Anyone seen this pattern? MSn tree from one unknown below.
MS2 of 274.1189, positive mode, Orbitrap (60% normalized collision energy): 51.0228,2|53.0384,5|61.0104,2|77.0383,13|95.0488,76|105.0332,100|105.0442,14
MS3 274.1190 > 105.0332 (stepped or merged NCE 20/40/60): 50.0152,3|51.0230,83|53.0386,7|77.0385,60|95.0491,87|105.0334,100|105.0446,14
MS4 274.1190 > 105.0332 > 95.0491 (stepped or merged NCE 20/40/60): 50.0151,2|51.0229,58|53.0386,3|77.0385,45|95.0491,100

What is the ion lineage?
C14H16N3O3+ -(C7H11N3O2)-> C7H5O+
{"adduct": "[M+H]+", "formula": "C14H15N3O3", "smiles": "O=C(c1ccccc1)N1CCC(c2n[nH]c(=O)o2)CC1", "name": "5-(1-benzoylpiperidin-4-yl)-1,3,4-oxadiazol-2-ol"}
